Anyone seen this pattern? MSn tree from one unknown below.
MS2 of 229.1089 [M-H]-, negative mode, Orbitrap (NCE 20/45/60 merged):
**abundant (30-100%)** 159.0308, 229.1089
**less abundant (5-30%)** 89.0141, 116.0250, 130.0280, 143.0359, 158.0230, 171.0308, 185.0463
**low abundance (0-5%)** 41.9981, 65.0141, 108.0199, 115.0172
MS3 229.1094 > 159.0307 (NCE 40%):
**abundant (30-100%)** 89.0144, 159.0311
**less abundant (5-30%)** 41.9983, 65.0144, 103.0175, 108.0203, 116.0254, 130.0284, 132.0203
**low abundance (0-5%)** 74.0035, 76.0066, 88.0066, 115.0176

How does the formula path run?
C12H13N4O- -(C5H10)-> C7H3N4O-
1. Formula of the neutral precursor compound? C12H14N4O
2. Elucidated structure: C#Cc1cnc2[nH]c(=O)n(C(CC)CC)c2n1
3. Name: Tirasemtiv
